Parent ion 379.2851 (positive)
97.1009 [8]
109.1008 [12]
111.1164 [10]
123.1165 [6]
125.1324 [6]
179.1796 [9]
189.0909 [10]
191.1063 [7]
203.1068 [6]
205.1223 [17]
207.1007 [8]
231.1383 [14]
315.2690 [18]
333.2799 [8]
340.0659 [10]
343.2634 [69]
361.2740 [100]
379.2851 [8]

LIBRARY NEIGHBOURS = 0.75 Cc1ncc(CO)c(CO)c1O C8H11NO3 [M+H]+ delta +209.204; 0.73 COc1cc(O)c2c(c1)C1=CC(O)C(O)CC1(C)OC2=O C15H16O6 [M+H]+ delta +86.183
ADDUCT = [M+H-H2O]+
NEUTRAL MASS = 396.2876
CANDIDATE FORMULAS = C14H34F2N10O (-0.3 ppm), C20H41FO6 (-0.8 ppm), C19H36F4N4 (+2.0 ppm), C23H40O5 (+2.1 ppm), C17H41N4O4P (+4.7 ppm); 13 CHNOPSFCl formulas within 5 ppm
FORMULA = C23H40O5
PRECURSOR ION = C23H39O4+
CLASS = Prenol lipids / Diterpenoids
SMILES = CCC(C)CC(C)CC(CO)CC(C)C=C(C)C=C(CC(C)C(=O)O)C(=O)O
NAME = Radiclonic acid
INSTRUMENT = Orbitrap ID-X
COLLISION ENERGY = NCE 15
